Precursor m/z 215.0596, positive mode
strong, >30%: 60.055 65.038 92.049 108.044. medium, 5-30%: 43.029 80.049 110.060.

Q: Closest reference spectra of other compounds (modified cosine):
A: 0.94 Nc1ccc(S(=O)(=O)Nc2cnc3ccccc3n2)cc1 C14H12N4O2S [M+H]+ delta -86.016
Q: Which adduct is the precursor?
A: [M+H]+
Q: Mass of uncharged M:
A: 214.0524
Q: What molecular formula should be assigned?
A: C7H10N4O2S
Q: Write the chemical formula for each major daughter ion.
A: 92.049 C6H6N+, 60.055 CH6N3+, 43.029 CH3N2+
Q: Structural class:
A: Benzene and substituted derivatives / Benzenesulfonamides
Q: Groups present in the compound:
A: aniline nitrogen; sulfonamide; guanidine; benzene ring
Q: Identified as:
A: sulfaguanidine
Q: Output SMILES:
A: NC(N)=NS(=O)(=O)c1ccc(N)cc1
Q: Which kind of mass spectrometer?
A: Orbitrap ID-X
Q: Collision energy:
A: NCE 60
